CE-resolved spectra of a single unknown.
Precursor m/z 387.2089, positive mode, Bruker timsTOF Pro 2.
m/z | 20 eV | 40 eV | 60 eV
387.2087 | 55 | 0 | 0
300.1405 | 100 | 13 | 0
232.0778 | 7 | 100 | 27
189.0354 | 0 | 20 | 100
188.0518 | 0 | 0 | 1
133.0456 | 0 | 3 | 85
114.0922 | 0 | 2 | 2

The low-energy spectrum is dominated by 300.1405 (C18H19FNO2+), the high-energy spectrum by 189.0354 (C11H6FO2+).
1. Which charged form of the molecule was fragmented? [M+H]+
2. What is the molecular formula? C22H27FN2O3
3. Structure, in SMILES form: O=C(c1ccc(-c2ccc(F)cc2)o1)N(CCN1CCOCC1)C1CCCC1
